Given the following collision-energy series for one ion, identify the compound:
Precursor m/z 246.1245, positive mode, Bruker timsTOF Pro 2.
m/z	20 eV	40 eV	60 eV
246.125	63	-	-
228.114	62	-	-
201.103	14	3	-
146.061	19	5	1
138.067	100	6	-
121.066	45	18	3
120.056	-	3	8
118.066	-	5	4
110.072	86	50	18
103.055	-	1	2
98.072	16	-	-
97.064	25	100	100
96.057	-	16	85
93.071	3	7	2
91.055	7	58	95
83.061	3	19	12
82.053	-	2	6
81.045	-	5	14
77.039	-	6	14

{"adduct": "[M+H]+", "fragments": "228.114 C13H14N3O+; 146.061 C9H8NO+; 138.067 C6H8N3O+; 121.066 C8H9O+; 110.072 C5H8N3+; 98.072 C4H8N3+; 96.057 C4H6N3+; 91.055 C7H7+", "formula": "C13H15N3O2", "smiles": "Cc1cccc(OCC(=O)Nc2cc(C)n[nH]2)c1"}
